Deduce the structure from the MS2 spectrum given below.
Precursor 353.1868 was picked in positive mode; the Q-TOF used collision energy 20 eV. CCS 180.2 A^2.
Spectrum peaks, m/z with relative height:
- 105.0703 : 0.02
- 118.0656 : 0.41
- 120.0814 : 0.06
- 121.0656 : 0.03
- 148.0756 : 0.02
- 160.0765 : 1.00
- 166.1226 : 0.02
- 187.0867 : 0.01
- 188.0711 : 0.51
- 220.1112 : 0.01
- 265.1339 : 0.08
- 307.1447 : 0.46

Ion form [M+H]+; neutral M computed as 353.1868 - 1.0073 = 352.1795.
48 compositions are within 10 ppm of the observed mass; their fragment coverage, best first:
C21H24N2O3 +2.4 ppm, 100%
C15H25N6O2P +5.3 ppm, 99%
C14H21FN8O2 +6.7 ppm, 99%
Fragment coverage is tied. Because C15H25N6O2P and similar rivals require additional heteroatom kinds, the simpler C21H24N2O3 is chosen (+2.4 ppm; RDBE 11).
Subformula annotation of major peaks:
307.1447 C19H19N2O2+, loss of ethanol (C2H6O)
265.1339 C17H17N2O+, loss of C4H8O2
188.0711 C11H10NO2+, loss of C10H15NO
160.0765 C10H10NO+, loss of C11H15NO2
120.0814 C8H10N+, loss of C13H15NO3; phenylalanine immonium
118.0656 C8H8N+, loss of C13H17NO3
Bond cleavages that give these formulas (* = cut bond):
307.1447 *Cc1ccccc1CNC(=O)C1Cc2ccccc2N1C(C)=O
265.1339 *Cc1ccccc1CNC(=O)C1Cc2ccccc2N1*
188.0711 *C(=O)C1Cc2ccccc2N1C(C)=O
160.0765 *C1Cc2ccccc2N1C(C)=O
What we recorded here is (2S)-1-acetyl-N-{[2-(ethoxymethyl)phenyl]methyl}-2,3-dihydro-1H-indole-2-carboxamide, with formula C21H24N2O3 and SMILES C(NC(=O)C1Cc2ccccc2N1C(C)=O)c1ccccc1COCC.
